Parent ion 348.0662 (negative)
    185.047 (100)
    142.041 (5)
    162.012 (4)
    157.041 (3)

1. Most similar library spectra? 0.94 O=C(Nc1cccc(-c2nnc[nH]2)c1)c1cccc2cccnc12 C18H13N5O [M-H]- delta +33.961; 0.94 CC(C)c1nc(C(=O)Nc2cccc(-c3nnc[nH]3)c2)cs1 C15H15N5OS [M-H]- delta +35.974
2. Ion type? [M-H]-
3. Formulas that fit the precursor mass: C18H12ClN5O (+1.3 ppm), C12H19ClF3NO3S (+2.4 ppm), C16H11N7OS (-3.2 ppm), C11H16F4NO5P (+9.3 ppm); 101 CHNOPSFCl formulas within 10 ppm
4. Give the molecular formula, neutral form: C18H12ClN5O
5. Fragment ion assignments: 185.047 C9H5N4O-; 162.012 C9H5ClN-; 142.041 C8H4N3-
6. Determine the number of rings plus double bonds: 15
7. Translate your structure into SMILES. O=C(Nc1cccc(-c2nnc[nH]2)c1)c1ccc(Cl)c2cccnc12
8. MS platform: Bruker timsTOF Pro 2
9. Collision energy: 40 eV
10. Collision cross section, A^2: 189.1
